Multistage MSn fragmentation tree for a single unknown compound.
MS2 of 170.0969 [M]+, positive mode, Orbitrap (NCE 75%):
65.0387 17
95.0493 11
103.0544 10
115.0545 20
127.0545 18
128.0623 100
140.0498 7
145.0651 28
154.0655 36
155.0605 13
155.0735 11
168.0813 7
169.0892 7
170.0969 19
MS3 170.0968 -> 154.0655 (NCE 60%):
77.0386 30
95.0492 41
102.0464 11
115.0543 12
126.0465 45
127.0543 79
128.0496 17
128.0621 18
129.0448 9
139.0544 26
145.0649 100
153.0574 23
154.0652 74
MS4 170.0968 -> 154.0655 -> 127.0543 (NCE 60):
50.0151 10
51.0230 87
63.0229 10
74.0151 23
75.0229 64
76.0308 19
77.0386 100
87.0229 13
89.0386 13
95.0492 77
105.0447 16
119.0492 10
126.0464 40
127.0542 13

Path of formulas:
C12H12N+ -(CH4)-> C11H8N+ -(CHN)-> C10H7+
What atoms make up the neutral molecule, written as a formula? C12H12N+
Superclass/class: Organoheterocyclic compounds > Pyridines and derivatives > Phenylpyridines
What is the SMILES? C[n+]1ccc(-c2ccccc2)cc1
Name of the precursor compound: Cyperquat
